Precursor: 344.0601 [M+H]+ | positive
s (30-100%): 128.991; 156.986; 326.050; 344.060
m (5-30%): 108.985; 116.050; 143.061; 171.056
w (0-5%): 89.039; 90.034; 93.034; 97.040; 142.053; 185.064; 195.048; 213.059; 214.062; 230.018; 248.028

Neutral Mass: 343.0524
Candidate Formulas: C17H11ClFN3O2 (+1.3 ppm), C12H16F3NO3S2 (+1.3 ppm), C9H18ClN5O3S2 (-3.3 ppm), C7H18Cl2F2N5O2P (-4.4 ppm), C12H11F2N5O3S (-6.5 ppm); 100 CHNOPSFCl formulas within 10 ppm
Formula: C17H11ClFN3O2
Neutral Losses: H2O (water) to 326.050
Smiles: O=C(Nc1cccc(Oc2cccnn2)c1)c1cc(Cl)ccc1F
Instrument: Bruker timsTOF Pro 2
Collision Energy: 20/40/60 eV combined
Ccs: 178.8
